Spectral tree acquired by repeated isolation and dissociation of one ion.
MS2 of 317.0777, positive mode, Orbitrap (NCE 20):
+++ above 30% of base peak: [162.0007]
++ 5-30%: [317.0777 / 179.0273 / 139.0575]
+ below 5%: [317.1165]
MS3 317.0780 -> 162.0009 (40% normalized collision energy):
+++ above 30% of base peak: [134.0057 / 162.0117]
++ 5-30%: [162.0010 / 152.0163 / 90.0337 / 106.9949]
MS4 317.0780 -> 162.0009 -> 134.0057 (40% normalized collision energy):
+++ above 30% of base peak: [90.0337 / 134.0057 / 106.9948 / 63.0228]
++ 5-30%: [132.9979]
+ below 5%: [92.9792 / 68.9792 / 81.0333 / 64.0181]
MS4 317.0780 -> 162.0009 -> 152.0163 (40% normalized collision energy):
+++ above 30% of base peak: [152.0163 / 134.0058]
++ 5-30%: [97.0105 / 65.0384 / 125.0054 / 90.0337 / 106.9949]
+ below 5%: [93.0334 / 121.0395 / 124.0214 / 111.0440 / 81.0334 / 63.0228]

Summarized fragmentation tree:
C16H17N2OS2+ -(C8H13NS)-> C8H4NOS+ -(CO)-> C7H4NS+
Adduct	[M+H]+
Formula	C16H16N2OS2
Smiles	CC(C)(CNC(=O)c1ccc2ncsc2c1)c1ccsc1
